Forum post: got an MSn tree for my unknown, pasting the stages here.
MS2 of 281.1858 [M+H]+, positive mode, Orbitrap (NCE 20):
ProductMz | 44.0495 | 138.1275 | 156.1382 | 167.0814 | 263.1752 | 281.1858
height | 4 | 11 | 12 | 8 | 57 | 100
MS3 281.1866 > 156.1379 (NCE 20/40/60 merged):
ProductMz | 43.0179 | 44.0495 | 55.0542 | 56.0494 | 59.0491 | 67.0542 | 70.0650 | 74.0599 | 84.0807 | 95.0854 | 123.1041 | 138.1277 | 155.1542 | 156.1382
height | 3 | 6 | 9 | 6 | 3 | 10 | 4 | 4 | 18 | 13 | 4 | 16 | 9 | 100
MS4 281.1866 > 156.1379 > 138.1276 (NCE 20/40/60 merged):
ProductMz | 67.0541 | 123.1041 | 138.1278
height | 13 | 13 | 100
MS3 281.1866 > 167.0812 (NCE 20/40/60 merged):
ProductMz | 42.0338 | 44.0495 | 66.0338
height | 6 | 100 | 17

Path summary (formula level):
C15H25N2O3+ -(C6H7NO2)-> C9H18NO+ -(H2O)-> C9H16N+
C15H25N2O3+ -(C7H14O)-> C8H11N2O2+
Best-fit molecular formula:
C15H24N2O3
Translate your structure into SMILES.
CC(C)(O)C1CCN(Cc2noc3c2COCC3)CC1
